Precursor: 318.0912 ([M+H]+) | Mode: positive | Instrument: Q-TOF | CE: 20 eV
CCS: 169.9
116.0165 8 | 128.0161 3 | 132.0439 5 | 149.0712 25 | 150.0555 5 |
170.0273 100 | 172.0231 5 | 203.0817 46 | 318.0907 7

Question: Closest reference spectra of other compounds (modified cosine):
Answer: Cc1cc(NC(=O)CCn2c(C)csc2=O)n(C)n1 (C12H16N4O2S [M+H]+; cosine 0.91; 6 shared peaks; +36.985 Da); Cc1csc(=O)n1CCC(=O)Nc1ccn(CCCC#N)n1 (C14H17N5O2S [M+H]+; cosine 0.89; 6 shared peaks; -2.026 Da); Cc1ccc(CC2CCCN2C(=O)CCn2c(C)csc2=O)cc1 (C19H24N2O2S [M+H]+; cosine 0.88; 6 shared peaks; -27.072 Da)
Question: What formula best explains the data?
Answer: C15H15N3O3S
Question: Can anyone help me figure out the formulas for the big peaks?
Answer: 203.0817 C11H11N2O2+, 149.0712 C8H9N2O+, 116.0165 C4H6NOS+
Question: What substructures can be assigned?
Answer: benzene ring; thiazole
Question: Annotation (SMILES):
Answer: C(Cc1nc(COc2ccccc2)no1)n1c(C)csc1=O
